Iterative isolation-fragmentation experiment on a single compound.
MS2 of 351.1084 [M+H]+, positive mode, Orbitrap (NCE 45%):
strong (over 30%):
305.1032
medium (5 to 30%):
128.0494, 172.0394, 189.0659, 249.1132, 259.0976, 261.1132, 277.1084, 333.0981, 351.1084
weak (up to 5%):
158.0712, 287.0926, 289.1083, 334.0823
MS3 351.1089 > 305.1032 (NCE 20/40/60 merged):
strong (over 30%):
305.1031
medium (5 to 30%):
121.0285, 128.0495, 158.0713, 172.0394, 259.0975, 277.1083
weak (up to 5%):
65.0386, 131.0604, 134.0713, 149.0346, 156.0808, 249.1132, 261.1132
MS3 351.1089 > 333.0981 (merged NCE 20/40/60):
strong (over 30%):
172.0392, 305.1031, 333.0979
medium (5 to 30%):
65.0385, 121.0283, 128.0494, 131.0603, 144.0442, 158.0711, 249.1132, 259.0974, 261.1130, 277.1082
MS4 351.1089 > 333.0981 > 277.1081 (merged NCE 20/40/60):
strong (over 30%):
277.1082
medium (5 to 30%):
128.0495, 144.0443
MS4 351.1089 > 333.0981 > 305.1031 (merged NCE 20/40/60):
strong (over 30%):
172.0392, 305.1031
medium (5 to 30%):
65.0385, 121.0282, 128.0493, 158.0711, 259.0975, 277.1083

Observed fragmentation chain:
C18H15N4O4+ -(CH2O2)-> C17H13N4O2+
C18H15N4O4+ -(H2O)-> C18H13N4O3+ -(C2O2)-> C16H13N4O+
C18H15N4O4+ -(H2O)-> C18H13N4O3+ -(CO)-> C17H13N4O2+
What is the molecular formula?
C18H14N4O4
Proposed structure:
O=C(O)c1cccc(Nc2ccnc(Nc3cccc(C(=O)O)c3)n2)c1
